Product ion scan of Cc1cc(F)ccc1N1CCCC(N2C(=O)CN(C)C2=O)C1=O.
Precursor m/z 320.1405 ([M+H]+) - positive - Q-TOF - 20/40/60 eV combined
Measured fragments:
- large (over 30%): 178.104 [C11H13FN+] 320.141 [C16H19FN3O3+]
- medium (5 to 30%): 96.045 109.046 [C7H6F+] 136.057 [C8H7FN+]
- small (up to 5%): 135.049 [C8H6FN+] 148.057 [C9H7FN+] 164.088 [C10H11FN+] 167.082 249.104 [C13H14FN2O2+]
CCS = 169.6
